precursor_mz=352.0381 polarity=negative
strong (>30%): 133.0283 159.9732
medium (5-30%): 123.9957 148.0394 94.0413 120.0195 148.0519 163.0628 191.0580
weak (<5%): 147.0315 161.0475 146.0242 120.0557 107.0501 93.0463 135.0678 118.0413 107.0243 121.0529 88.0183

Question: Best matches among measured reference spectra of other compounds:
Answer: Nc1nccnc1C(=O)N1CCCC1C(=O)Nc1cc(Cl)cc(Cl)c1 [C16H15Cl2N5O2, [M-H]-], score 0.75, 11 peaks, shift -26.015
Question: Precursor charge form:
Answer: [M-H]-
Question: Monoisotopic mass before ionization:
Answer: 353.0446
Question: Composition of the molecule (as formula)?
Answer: C14H13Cl2N5O2
Question: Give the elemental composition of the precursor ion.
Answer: C14H12Cl2N5O2-
Question: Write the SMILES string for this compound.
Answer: CN(CC(=O)Nc1ccc(Cl)c(Cl)c1)C(=O)c1nccnc1N
Question: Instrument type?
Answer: Bruker timsTOF Pro 2
Question: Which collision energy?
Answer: 60 eV
